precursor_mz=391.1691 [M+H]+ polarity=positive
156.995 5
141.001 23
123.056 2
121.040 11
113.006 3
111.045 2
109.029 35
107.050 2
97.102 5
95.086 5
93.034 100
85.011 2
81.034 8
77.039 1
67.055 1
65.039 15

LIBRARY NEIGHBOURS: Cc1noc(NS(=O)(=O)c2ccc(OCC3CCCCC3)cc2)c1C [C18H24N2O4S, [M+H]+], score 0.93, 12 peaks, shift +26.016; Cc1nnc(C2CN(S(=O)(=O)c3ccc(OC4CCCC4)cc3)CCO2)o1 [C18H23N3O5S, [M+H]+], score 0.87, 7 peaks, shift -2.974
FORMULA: C20H26N2O4S
GROUPS: sulfonamide, benzene ring
SMILES: Cc1noc(C2CC2)c1NS(=O)(=O)c1ccc(OCC2CCCCC2)cc1
INSTRUMENT: Bruker timsTOF Pro 2
COLLISION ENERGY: 60 eV
CCS: 204.2
